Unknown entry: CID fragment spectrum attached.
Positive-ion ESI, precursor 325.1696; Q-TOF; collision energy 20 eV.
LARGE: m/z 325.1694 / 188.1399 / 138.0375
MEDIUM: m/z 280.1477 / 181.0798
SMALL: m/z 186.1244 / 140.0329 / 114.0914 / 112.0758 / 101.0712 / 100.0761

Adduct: [M+H]+
Formula: C15H24N4O2S
Smiles: CN1CCOC(CN(CC(N)=O)Cc2nc3c(s2)CCC3)C1
